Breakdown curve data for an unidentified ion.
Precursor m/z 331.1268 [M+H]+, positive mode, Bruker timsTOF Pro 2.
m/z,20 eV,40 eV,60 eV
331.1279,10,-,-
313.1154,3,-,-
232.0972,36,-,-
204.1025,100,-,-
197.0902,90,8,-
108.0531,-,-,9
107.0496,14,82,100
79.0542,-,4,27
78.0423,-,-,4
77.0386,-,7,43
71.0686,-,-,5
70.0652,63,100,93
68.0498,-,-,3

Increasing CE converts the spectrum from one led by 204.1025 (C12H14NO2+) to one led by 107.0496 (C7H7O+).
Formula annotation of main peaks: 232.0972 C13H14NO3+; 204.1025 C12H14NO2+; 197.0902 C7H12F3N2O+; 107.0496 C7H7O+; 79.0542 C6H7+; 77.0386 C6H5+; 70.0652 C4H8N+. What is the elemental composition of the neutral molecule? C15H17F3N2O3. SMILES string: O=C(NCC(F)(F)F)C1CCCN1C(=O)Cc1ccccc1O. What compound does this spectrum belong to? 1-[2-(2-hydroxyphenyl)acetyl]-N-(2,2,2-trifluoroethyl)pyrrolidine-2-carboxamide.
